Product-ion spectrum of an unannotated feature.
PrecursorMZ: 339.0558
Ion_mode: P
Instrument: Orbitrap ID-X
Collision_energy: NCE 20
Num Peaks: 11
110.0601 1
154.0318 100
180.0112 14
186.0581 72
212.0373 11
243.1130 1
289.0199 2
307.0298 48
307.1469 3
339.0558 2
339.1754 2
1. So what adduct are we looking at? [M+H]+
2. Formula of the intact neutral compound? C15H15ClN2O3S
3. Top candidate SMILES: COC(=O)c1c(NC(=O)Nc2cccc(Cl)c2)sc(C)c1C
4. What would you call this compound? methyl 2-{[(3-chloroanilino)carbonyl]amino}-4,5-dimethyl-3-thiophenecarboxylate
